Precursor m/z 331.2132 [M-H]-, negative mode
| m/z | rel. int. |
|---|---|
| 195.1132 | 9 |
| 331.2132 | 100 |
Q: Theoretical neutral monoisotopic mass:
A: 332.2212
Q: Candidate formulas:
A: C13H29ClN8 (+0.3 ppm), C17H32O6 (+1.8 ppm), C18H28N4O2 (-2.3 ppm); 7 CHNOPSFCl formulas within 5 ppm
Q: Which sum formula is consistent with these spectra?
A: C18H28N4O2
Q: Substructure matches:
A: amide; pyrazole
Q: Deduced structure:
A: CC1(C)CCC(NC(=O)c2ccnn2C2CCCC2)(C(N)=O)CC1
Q: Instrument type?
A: Orbitrap ID-X
Q: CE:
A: 20% (normalized)
